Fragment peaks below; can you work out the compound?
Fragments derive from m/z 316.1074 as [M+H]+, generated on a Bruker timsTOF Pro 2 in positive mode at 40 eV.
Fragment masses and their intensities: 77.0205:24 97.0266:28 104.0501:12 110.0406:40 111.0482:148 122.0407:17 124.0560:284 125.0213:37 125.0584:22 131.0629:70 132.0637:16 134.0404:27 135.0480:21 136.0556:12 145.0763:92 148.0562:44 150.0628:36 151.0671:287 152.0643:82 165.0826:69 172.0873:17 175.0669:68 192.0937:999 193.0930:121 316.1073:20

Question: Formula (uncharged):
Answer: C14H13F4N3O
Question: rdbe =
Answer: 8
Question: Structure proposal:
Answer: Cc1cc(NC(=O)CCC(F)(F)F)n(-c2ccccc2F)n1
